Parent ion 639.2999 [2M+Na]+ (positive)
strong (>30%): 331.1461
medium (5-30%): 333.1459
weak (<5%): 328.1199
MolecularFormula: C16H24N2O2S
MS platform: Bruker timsTOF Pro 2
Energy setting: 20/40/60 eV combined
CCS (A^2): 252.8
